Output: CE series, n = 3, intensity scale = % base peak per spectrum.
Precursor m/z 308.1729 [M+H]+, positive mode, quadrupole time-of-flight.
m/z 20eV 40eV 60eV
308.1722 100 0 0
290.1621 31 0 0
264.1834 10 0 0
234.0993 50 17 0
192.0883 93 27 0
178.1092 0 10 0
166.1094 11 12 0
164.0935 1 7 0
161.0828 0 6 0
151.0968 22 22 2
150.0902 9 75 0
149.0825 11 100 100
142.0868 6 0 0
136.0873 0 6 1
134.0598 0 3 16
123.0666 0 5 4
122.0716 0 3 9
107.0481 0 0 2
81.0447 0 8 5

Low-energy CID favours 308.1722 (C14H22N5O3+), whereas high-energy CID favours 149.0825 (C7H9N4+).
FORMULA	C14H21N5O3
SMILES	CCc1nn(C)c2[nH]nc(NC(=O)C(C(=O)O)C(C)(C)C)c12
NAME	2-({4-ethyl-6-methyl-1H,6H-[1,2]diazolo[3,4-c]pyrazol-3-yl}carbamoyl)-3,3-dimethylbutanoic acid
